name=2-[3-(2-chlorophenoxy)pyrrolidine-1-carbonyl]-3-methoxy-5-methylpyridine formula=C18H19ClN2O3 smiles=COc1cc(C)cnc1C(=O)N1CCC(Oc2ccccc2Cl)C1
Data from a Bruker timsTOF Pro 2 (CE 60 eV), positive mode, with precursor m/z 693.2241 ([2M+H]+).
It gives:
m/e	Relative intensity
92.051	0.50
114.078	0.07
122.060	1.00
